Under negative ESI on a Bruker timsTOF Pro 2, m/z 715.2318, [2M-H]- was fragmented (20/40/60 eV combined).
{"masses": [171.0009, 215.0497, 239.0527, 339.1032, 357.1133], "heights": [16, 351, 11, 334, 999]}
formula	C15H22N2O6S
smiles	CN(C)S(=O)(=O)c1ccc(O)c(NC(=O)CC(C)(C)CC(=O)O)c1
